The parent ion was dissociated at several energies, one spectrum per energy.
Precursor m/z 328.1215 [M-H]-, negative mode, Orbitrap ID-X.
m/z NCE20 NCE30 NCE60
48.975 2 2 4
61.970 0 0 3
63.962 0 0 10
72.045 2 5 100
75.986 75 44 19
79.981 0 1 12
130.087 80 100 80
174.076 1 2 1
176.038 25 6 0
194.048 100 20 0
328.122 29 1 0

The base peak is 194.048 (C6H12NO4S-) when the collision energy is low and 72.045 (C3H6NO-) when it is high.
1. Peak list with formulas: 194.048 C6H12NO4S-, 176.038 C6H10NO3S-, 130.087 C6H12NO2-, 79.981 H2NO2S-, 75.986 CH2NOS-, 72.045 C3H6NO-
2. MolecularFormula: C15H23NO5S
3. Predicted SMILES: S(=O)(=O)(CCc1ccc(OC)cc1)NCC1(O)CCOCC1
